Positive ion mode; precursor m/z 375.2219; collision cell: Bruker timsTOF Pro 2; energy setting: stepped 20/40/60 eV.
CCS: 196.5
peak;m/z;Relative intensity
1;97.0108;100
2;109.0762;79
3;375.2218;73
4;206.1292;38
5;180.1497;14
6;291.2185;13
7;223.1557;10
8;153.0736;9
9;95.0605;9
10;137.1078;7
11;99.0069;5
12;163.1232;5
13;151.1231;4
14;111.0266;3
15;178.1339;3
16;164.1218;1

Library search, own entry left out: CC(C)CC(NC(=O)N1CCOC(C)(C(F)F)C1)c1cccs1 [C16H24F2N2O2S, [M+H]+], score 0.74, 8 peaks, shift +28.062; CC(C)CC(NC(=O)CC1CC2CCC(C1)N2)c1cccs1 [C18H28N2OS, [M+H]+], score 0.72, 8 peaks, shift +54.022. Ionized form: [M+H]+. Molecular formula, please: C20H30N4OS. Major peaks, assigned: 291.2185 C16H27N4O+, 206.1292 C11H16N3O+, 180.1497 C10H18N3+, 109.0762 C6H9N2+, 97.0108 C5H5S+. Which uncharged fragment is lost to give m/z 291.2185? C4H4S. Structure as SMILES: CC(C)CC(NC(=O)N1Cc2cnn(C)c2CC(C)(C)C1)c1cccs1.
